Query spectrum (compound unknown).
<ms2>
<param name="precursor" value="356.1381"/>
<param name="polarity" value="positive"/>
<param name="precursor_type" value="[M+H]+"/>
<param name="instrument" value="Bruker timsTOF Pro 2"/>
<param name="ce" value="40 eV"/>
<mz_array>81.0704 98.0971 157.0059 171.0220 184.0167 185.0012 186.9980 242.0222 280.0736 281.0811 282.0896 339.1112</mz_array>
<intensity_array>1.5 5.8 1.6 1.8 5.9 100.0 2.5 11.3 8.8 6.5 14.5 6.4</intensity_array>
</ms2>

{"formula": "C16H22ClN3O4", "smiles": "COc1cc(C(=O)N2CCCCC2CN)cc(Cl)c1OCC(N)=O", "name": "2-{4-[2-(aminomethyl)piperidine-1-carbonyl]-2-chloro-6-methoxyphenoxy}acetamide"}
